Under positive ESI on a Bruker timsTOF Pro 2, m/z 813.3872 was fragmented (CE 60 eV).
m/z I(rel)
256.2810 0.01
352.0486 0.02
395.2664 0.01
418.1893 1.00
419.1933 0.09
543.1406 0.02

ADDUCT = [2M+Na]+
NEUTRAL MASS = 395.1991
FORMULA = C18H29N5O3S
